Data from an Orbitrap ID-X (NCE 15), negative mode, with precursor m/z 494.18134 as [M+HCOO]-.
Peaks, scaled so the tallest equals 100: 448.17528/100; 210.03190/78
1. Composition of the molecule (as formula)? C21H28ClN5O4
2. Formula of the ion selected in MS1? C22H29ClN5O6-
3. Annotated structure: CC1CN(C(=O)Cn2cc(NC(=O)NCC(C)(O)c3cccc(Cl)c3)cn2)CC(C)O1
